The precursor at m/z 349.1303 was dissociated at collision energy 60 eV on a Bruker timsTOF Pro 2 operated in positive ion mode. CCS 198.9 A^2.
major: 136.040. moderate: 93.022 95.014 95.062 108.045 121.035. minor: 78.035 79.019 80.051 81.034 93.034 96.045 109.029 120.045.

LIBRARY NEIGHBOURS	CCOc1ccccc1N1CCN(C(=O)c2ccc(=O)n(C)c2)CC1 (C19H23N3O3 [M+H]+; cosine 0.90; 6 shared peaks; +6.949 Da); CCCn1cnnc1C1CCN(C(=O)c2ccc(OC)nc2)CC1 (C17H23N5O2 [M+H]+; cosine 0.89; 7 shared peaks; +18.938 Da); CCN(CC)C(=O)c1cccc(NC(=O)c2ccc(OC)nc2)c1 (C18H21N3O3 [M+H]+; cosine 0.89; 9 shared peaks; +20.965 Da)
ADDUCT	[M+H]+
FORMULA	C19H16N4O3
FRAGMENTS	136.040 C7H6NO2+; 108.045 C6H6NO+; 95.062 C5H7N2+
RDBE	14
SMILES	COc1ccc(C(=O)Nc2ccc(C(=O)Nc3cccnc3)cc2)cn1
